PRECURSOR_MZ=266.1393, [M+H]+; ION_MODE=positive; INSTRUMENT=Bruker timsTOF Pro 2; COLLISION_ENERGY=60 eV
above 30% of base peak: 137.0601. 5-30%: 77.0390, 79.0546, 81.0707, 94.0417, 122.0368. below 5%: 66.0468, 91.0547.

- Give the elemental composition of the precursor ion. C14H20NO4+
- Deduce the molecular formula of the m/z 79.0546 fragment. C6H7+
- what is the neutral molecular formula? C14H19NO4
- Predicted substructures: carboxylic acid, amide, piperidine, furan
- Give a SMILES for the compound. CCc1cc(C)c(C(=O)N2CCC(C(=O)O)CC2)o1
